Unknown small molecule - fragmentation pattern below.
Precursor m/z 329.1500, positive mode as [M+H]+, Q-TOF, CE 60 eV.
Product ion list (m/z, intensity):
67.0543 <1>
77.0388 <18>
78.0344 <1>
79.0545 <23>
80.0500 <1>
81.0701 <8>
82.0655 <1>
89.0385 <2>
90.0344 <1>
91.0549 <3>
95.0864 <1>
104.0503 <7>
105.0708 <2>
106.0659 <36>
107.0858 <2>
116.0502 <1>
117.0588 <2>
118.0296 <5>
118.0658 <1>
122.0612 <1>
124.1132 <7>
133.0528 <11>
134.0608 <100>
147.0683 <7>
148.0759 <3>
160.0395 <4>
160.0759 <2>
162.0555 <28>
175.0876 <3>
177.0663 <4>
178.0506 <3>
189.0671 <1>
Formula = C18H20N2O4
Smiles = Cc1ccc2oc(C(=O)N3C(C(=O)O)CC4CCCCC43)cc2n1
Name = 1-{5-methylfuro[3,2-b]pyridine-2-carbonyl}-octahydro-1H-indole-2-carboxylic acid
